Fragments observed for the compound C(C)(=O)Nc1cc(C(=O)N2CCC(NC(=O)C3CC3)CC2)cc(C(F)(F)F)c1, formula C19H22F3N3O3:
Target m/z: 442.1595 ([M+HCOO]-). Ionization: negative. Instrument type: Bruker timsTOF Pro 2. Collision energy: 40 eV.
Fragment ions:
m/z	Abund	Ion
229.0782	41
269.0906	62	C13H12F3N2O-
314.1300	31
334.1367	85	C17H18F2N3O2-
352.1267	33
354.1430	968	C17H19F3N3O2-
376.1465	55	C19H20F2N3O3-
396.1531	1000	C19H21F3N3O3-
CCS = 203.7
